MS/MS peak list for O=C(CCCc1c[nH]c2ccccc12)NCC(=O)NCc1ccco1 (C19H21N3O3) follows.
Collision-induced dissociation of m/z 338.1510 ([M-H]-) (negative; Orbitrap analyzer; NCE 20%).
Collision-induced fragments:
ABUNDANT (>30%): 96.046, 338.152. LESS ABUNDANT (5-30%): 153.067, 184.077. LOW ABUNDANCE (<5%): 168.082, 241.099.
